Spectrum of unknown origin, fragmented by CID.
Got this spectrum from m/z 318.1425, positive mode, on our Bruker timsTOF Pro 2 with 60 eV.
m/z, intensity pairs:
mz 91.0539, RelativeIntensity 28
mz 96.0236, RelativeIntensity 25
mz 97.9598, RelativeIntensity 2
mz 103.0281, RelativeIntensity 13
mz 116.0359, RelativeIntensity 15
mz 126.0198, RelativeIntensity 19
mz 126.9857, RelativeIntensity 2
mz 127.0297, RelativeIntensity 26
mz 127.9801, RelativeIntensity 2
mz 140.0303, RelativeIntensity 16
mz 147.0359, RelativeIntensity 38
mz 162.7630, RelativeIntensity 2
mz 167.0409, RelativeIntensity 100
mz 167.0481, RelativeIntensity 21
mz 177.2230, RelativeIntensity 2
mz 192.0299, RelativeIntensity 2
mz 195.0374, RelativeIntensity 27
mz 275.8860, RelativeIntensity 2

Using [M+H-H2O]+, the arithmetic 318.1425 + 17.0033 gives 335.1458 Da for M.
Mass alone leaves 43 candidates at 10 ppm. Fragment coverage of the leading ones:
C14H20F3N3O3 +0.3 ppm, 85%
C12H17N9O3 +1.1 ppm, 89%
C17H19F2N3O2 +3.7 ppm, 96%
C14H23F2N3O2S -6.3 ppm, 90%
C13H26N3O3PS +7.6 ppm, 91%
Highest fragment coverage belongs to C17H19F2N3O2, which deviates by +3.7 ppm and has RDBE 9.
Fragment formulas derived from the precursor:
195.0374 C9H5F2N2O+, loss of C8H13N
167.0409 C8H5F2N2+, loss of C9H13NO
126.0198 C8H2N2+, loss of C9H16F2NO
116.0359 C7H4N2+, loss of C10H14F2NO
91.0539 C7H7+, loss of C10H11F2N3O
Correct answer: O=C(NCC1(C2(O)CCC2)CC1)c1c(C(F)F)nc2ccccn12 with formula C17H19F2N3O2
